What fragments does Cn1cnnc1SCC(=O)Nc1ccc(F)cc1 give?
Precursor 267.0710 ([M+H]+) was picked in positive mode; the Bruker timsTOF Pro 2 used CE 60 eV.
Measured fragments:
74.006 17
75.023 22
77.039 22
83.030 17
84.056 25
95.029 100
96.037 34
97.045 31
109.045 20
111.048 44
122.041 52
124.056 41
Ion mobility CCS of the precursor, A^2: 158.4
